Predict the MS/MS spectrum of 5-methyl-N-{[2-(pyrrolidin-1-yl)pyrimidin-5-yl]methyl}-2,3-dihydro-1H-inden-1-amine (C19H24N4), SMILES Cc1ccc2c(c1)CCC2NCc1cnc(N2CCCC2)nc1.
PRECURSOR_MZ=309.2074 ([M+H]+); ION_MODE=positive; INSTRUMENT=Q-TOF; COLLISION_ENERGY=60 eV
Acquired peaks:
dominant (above 30% of base peak): [68.0497 [C4H6N+] 70.0652 [C4H8N+] 95.0605 [C5H7N2+] 108.0559 [C5H6N3+] 131.0859 [C10H11+] 135.0920 146.0970 [C10H12N+] 164.1190 [C9H14N3+]]
intermediate (5-30%): [91.0546 [C7H7+] 122.0719 [C6H8N3+] 131.0732 [C9H9N+] 150.1027 [C8H12N3+]]
